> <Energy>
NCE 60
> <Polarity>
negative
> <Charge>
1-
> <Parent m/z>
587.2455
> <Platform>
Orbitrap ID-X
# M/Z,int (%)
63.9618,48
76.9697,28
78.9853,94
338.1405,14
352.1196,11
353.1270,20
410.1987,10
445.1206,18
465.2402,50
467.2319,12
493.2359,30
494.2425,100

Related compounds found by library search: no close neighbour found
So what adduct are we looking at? [M-H]-
Candidate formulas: C28H37FN6O5S (-0.4 ppm), C22H44F3O12P (+0.9 ppm), C36H33FN4O3 (-1.5 ppm); 279 CHNOPSFCl formulas within 5 ppm
Which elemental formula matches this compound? C28H37FN6O5S
Precursor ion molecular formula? C28H36FN6O5S-
What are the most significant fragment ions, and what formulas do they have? 493.2359 C26H30FN6O3-; 78.9853 CH3O2S-; 76.9697 CHO2S-; 63.9618 O2S-
Number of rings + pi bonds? 13
Identity: linperlisib
Deduced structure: COc1ncc(-c2nc(N3CCOCC3)nc3c(CN4CCC(C(C)(C)O)CC4)cc(F)cc23)cc1NS(C)(=O)=O
